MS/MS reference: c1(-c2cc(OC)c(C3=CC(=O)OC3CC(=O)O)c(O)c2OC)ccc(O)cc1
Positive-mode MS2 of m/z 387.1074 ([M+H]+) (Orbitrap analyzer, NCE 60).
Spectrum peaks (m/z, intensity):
s, over 30%: m/z 210.0677 211.0756 224.0834 225.0912 235.0757 239.0703 251.0703 253.0859 265.0862 267.0653 267.1014
m, 5 to 30%: m/z 281.0814
